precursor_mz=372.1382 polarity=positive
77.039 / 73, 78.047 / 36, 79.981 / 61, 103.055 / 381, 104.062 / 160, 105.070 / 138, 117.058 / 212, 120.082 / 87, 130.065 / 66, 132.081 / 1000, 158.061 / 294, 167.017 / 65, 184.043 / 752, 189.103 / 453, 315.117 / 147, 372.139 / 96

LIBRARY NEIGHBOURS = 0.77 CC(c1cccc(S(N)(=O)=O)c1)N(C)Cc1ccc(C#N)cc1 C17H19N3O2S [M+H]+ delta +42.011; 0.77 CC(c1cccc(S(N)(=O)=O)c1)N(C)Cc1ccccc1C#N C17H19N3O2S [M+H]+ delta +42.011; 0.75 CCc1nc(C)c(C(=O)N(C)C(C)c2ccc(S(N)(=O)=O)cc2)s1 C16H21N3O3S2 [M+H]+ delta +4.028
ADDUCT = [M+H]+
NEUTRAL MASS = 371.1304
CANDIDATE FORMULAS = C19H21N3O3S (+1.5 ppm), C24H18FNO2 (-3.3 ppm), C21H22ClNO3 (+5.7 ppm), C17H20F3N3OS (+8.1 ppm); 94 CHNOPSFCl formulas within 10 ppm
FORMULA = C19H21N3O3S
PRECURSOR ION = C19H22N3O3S+
SMILES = Cc1ccc2cc(C(=O)N(C)C(C)c3cccc(S(N)(=O)=O)c3)[nH]c2c1
INSTRUMENT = Bruker timsTOF Pro 2
COLLISION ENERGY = 20/40/60 eV combined
CCS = 258.6
